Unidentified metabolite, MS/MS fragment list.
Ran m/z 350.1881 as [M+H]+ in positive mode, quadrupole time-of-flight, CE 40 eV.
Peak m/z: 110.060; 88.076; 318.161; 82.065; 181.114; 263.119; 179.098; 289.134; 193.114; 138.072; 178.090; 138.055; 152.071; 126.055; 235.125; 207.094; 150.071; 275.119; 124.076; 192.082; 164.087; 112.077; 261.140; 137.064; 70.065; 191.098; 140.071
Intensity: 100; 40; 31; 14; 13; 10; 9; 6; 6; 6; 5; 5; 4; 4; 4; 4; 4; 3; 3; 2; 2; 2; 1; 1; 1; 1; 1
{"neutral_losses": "CH4O (methanol) to 318.161", "formula": "C18H24FN3O3", "groups": "amide; lactam; methoxy; aniline nitrogen; benzene ring; piperazine; aryl fluoride", "name": "4-[4-(4-fluorophenyl)piperazine-1-carbonyl]-1-(2-methoxyethyl)pyrrolidin-2-one", "smiles": "COCCN1CC(C(=O)N2CCN(c3ccc(F)cc3)CC2)CC1=O"}
